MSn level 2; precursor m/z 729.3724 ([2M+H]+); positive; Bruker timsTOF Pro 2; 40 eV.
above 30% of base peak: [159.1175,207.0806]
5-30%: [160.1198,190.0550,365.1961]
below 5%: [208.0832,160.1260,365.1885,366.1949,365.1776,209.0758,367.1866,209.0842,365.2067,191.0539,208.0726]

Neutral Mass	364.1821
Formula	C19H28N2O3S
Fragments	190.0550 C7H12NO3S+, 159.1175 C12H15+
Smiles	CC1(C)CCC(NC(=O)C2CCN(S(C)(=O)=O)CC2)c2ccccc21
